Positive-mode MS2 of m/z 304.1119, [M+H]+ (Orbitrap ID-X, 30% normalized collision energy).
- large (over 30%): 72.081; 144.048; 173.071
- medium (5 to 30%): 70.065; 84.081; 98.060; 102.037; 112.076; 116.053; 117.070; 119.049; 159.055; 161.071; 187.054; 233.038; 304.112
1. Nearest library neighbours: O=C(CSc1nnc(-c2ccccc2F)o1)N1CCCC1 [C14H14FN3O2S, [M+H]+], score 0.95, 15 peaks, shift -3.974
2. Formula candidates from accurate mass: C23H13N (-0.6 ppm), C11H20ClF2NO4 (-0.9 ppm), C15H17N3O2S (+1.6 ppm); 21 CHNOPSFCl formulas within 5 ppm
3. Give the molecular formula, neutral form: C15H17N3O2S
4. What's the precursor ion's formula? C15H18N3O2S+
5. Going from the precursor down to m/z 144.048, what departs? C9H8N2O
6. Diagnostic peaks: 70.065 = pyrrolinium (proline/pyrrolidine immonium)
7. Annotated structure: Cc1cccc(-c2nnc(SCC(=O)N3CCCC3)o2)c1
